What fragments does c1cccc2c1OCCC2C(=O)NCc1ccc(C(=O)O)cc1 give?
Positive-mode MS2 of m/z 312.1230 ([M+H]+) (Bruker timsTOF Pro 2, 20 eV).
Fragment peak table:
S (above 30% of base peak): [133.065 135.044 312.124]
M (5-30%): [152.071 267.102 294.113]
W (below 5%): [105.070 107.050]
Collision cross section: 177.7
